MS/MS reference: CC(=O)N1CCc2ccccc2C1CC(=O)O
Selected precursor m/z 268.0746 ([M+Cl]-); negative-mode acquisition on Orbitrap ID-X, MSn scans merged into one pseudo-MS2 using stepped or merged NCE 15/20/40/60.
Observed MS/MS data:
m/z (Th)	232.097	190.087	188.107	117.071	59.014	58.030
int	0.64	1.00	0.42	0.76	0.08	0.02
label	C13H14NO3-	C11H12NO2-	C12H14NO-	C9H9-	C2H3O2-	C2H4NO-
